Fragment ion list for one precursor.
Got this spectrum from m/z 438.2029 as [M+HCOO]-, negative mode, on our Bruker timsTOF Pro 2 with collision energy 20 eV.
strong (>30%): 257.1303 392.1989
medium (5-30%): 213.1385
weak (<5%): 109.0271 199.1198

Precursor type [M+HCOO]-; M(neutral) = 438.2029 - 44.9982 = 393.2047 Da.
Mass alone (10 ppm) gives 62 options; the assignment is C23H27N3O3, error -1.4 ppm, RDBE 12.
Product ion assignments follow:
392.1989 C23H26N3O3-, loss of formic acid from the adduct (CH2O2)
257.1303 C15H17N2O2-, loss of C9H11NO3
213.1385 C14H17N2-, loss of C10H11NO5
Substructure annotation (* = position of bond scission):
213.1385 *Cn1c(C2CCCCC2)nc2ccccc21
Our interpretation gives 2-(2-cyclohexyl-1H-1,3-benzodiazol-1-yl)-1-[3-(furan-2-yl)morpholin-4-yl]ethan-1-one (C23H27N3O3): O=C(Cn1c(C2CCCCC2)nc2ccccc21)N1CCOCC1c1ccco1
